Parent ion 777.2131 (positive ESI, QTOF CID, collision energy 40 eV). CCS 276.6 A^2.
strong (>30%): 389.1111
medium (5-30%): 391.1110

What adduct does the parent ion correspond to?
[2M+H]+
Formula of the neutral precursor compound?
C18H20N4O2S2
Unsaturation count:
11
